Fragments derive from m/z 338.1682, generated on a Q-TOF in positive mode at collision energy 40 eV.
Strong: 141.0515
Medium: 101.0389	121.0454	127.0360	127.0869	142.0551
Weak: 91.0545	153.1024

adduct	[M+H]+
formula	C17H21F2N3O2
groups	amide, benzene ring, aryl fluoride
smiles	CC(NC(=O)CCc1cccc(F)c1F)c1nc(C(C)(C)C)no1
